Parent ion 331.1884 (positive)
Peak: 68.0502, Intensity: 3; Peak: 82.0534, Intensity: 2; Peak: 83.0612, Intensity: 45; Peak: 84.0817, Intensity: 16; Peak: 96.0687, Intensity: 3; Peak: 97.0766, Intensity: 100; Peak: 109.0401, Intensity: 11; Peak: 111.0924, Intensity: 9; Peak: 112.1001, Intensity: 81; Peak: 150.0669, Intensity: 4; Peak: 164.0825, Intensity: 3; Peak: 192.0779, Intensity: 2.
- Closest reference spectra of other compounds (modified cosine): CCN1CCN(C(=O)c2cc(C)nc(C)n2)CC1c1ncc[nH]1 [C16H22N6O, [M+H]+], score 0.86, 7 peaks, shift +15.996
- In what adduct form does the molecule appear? [M+H]+
- Which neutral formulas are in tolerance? C16H22N6O2 (+2.1 ppm), C21H24F2O (+4.9 ppm), C8H27ClN10S (-5.5 ppm), C10H27ClN6O4 (+8.8 ppm); 37 CHNOPSFCl formulas within 10 ppm
- MolecularFormula: C16H22N6O2
- Assign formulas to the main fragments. 112.1001 C6H12N2+; 97.0766 C5H9N2+; 83.0612 C4H7N2+
- What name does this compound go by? 4-[4-ethyl-3-(1-methyl-1H-imidazol-2-yl)piperazine-1-carbonyl]-6-methylpyrimidin-2-ol
- In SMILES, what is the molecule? CCN1CCN(C(=O)c2cc(C)nc(O)n2)CC1c1nccn1C
- Instrument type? Bruker timsTOF Pro 2
- CE: 60 eV
- Collision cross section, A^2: 174.1
